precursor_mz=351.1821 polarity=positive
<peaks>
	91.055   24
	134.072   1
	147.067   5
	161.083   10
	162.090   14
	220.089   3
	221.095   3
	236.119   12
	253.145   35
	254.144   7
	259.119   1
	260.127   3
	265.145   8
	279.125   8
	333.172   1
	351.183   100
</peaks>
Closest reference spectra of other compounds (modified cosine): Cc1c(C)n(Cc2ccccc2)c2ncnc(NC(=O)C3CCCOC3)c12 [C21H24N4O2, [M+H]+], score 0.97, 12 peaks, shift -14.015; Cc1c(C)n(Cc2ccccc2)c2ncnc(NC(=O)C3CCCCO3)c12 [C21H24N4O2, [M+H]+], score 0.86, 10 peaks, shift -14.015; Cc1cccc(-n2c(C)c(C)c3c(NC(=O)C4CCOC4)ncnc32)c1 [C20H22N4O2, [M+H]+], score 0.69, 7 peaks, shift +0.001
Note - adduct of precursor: [M+H]+
Formulas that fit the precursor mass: C12H24ClFN8O (+0.7 ppm), C20H22N4O2 (+1.6 ppm), C9H25ClF2N8O2 (-2.5 ppm), C17H26ClF3N2 (+3.3 ppm), C15H28FN2O4P (-6.4 ppm); 48 CHNOPSFCl formulas within 10 ppm
From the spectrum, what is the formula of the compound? C20H22N4O2
Which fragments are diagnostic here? 91.055 = benzyl/tropylium
What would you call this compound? N-{7-benzyl-5,6-dimethyl-7H-pyrrolo[2,3-d]pyrimidin-4-yl}oxolane-3-carboxamide
In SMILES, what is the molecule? O=C(Nc1ncnc2c1c(C)c(C)n2Cc1ccccc1)C1CCOC1
Instrument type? Bruker timsTOF Pro 2
Collision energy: stepped 20/40/60 eV
Collision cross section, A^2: 185.0
